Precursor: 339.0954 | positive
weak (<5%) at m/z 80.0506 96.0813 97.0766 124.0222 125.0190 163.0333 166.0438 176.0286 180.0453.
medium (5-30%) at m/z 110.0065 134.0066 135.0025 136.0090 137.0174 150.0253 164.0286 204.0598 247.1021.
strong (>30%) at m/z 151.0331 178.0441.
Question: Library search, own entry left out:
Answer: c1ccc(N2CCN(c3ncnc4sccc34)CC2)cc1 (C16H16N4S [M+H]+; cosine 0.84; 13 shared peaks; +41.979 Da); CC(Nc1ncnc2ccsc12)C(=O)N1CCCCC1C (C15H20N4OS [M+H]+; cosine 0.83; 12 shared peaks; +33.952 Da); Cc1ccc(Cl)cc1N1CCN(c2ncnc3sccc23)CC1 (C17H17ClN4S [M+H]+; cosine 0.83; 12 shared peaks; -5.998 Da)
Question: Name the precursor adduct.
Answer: [M+H]+
Question: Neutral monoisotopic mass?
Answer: 338.0871
Question: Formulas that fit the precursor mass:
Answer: C14H18N4O2S2 (+3.0 ppm), C12H17F6O2P (+3.2 ppm), C12H20FN2O4PS (+4.7 ppm), C11H16F2N4O4S (+6.2 ppm), C14H10F4N6 (-6.5 ppm); 100 CHNOPSFCl formulas within 10 ppm
Question: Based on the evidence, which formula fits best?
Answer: C14H18N4O2S2
Question: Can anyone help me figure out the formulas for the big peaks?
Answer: 247.1021 C12H15N4S+; 204.0598 C10H10N3S+; 178.0441 C8H8N3S+; 176.0286 C8H6N3S+; 164.0286 C7H6N3S+; 137.0174 C6H5N2S+; 136.0090 C6H4N2S+; 135.0025 C6H3N2S+
Question: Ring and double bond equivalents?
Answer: 8
Question: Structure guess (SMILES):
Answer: C1CS(=O)(=O)CC1N1CCN(c2ncnc3ccsc23)CC1
Question: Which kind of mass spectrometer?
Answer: Bruker timsTOF Pro 2
Question: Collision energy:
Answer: 60 eV
Question: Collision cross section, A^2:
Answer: 177.3
